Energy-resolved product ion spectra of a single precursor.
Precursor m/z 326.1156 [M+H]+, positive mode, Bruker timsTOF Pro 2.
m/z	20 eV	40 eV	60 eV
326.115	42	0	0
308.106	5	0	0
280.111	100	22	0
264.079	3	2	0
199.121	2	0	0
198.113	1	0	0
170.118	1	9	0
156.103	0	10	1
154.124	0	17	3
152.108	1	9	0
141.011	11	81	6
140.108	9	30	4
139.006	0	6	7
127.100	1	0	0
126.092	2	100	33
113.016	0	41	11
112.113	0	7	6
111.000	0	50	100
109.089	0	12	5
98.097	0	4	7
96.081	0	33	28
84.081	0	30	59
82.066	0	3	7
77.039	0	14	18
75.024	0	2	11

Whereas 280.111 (C15H19ClNO2+) is the most intense fragment under gentle conditions, 111.000 (C6H4Cl+) prevails under harsh ones.
{"fragments": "280.111 C15H19ClNO2+; 154.124 C9H16NO+; 141.011 C7H6ClO+; 140.108 C8H14NO+; 126.092 C7H12NO+; 113.016 C6H6Cl+; 111.000 C6H4Cl+; 109.089 C7H11N+", "formula": "C16H20ClNO4", "smiles": "O=C(O)CCC1CCCN(C(=O)COc2ccc(Cl)cc2)C1"}
